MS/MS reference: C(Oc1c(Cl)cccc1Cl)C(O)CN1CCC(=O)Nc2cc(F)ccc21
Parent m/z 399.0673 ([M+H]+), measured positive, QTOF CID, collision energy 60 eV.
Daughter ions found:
• 177.0829  54
• 163.0675  12
• 153.0829  16
• 151.0673  100
• 150.0589  17
• 149.0522  18
• 148.0564  20
• 140.0749  10
• 139.0668  14
• 137.0516  73
• 136.0557  5
• 125.0512  15
• 124.0564  10
• 112.0560  25
• 111.0478  7
• 110.0404  22
